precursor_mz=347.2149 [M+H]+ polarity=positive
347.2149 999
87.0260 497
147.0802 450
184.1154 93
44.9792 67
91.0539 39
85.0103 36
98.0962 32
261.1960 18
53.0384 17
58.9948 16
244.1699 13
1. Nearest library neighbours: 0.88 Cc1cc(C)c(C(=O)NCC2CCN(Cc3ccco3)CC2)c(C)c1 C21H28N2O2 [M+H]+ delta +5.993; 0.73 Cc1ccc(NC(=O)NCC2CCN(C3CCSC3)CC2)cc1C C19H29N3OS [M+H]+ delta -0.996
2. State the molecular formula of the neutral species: C20H30N2OS
3. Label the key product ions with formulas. 184.1154 C10H18NS+, 147.0802 C10H11O+, 87.0260 C4H7S+
4. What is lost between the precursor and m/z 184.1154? C10H13NO
5. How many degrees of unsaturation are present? 7
6. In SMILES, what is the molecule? CCCc1ccc(C(=O)NCC2CCN(C3CCSC3)CC2)cc1
7. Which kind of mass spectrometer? Orbitrap ID-X
8. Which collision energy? stepped or merged NCE 20/45/60
